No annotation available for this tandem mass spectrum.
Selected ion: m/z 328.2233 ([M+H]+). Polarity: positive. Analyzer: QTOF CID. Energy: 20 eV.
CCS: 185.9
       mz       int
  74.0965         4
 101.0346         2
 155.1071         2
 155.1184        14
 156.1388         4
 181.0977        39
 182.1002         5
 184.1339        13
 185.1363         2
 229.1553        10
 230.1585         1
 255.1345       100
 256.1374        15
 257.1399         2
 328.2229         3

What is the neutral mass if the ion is [M+H]+? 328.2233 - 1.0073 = 327.2160 Da.
Candidates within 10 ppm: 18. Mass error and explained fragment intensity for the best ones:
C16H29N3O4 +0.7 ppm, 88%
C14H31F2N3OS +1.3 ppm, 57%
C11H30ClN7O2 +3.3 ppm, 49%
C14H26FN7O -6.9 ppm, 11%
C12H25N9O2 +8.9 ppm, 37%
C14H31F2N3OS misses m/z 181.0977; C16H29N3O4 gets it as C9H13N2O2+.
Since C16H29N3O4 explains more fragment intensity than any rival, it was chosen (+0.7 ppm, RDBE 4).
Here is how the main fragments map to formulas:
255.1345 C12H19N2O4+, loss of C4H11N
229.1553 C11H21N2O3+, loss of C5H9NO
184.1339 C10H18NO2+, loss of C6H12N2O2
181.0977 C9H13N2O2+, loss of C7H17NO2
156.1388 C9H18NO+, loss of C7H12N2O3
155.1184 C8H15N2O+, loss of C8H15NO3
74.0965 C4H12N+, loss of C12H18N2O4
Likely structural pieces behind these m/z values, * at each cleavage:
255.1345 *C(=O)NC(=O)CNC1(C(=O)OCC)CCCCC1
229.1553 *NC(=O)CNC1(C(=O)OCC)CCCCC1
184.1339 *CNC1(C(=O)OCC)CCCCC1
155.1184 *NC(=O)CNC1(*)CCCCC1
Correct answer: CCOC(=O)C1(NCC(=O)NC(=O)NC(C)(C)C)CCCCC1 with formula C16H29N3O4
